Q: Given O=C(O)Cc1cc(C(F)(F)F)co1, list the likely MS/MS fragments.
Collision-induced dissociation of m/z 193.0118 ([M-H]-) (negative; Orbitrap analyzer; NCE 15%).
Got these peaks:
81.014 45
101.020 146 C5H3F2-
129.015 232 C6H3F2O-
149.021 999 C6H4F3O-
